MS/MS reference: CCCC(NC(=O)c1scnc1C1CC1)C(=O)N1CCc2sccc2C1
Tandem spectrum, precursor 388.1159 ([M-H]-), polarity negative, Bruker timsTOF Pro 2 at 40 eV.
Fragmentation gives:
# Mass | height [%]
96.0043 | 4
97.0120 | 100
124.0217 | 27
136.0153 | 3
136.0244 | 4
176.0399 | 4
219.1020 | 2
249.0694 | 3
263.0826 | 3
263.0889 | 8
Collision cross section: 193.3
